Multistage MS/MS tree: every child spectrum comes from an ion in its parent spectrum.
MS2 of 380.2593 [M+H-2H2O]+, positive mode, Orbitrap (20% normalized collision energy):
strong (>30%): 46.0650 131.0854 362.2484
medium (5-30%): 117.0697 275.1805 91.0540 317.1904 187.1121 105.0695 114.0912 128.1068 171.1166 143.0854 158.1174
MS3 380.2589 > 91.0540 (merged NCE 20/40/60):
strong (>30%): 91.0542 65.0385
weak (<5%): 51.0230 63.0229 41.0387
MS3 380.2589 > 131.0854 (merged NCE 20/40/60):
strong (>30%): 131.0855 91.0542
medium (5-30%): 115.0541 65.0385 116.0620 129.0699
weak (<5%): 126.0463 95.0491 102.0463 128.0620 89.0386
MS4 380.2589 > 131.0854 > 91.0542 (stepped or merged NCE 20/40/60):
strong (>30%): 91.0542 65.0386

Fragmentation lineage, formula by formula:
C25H34NO2+ -(C18H27NO2)-> C7H7+
C25H34NO2+ -(C15H23NO2)-> C10H11+ -(C3H4)-> C7H7+
Suggest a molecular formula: C25H37NO4. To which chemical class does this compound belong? Fatty Acyls / Eicosanoids. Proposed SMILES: CCNC(=O)CCCC=CCC1C(O)CC(O)C1C=CC(O)CCc1ccccc1. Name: Bimatoprost.
